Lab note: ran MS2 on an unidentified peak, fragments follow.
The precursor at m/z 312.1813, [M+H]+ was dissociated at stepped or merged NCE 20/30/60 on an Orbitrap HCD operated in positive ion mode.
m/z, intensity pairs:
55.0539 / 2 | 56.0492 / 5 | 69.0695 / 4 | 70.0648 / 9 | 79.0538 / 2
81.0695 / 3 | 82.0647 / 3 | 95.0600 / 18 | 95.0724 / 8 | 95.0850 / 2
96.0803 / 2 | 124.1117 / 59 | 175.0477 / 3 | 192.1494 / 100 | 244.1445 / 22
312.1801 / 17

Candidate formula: C17H21N5O
Please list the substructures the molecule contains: tertiary amine, nitrile, pyridine, piperidine, pyrazole
Structure, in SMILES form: N#Cc1ccnc(OCC2CCN(CCn3cccn3)CC2)c1
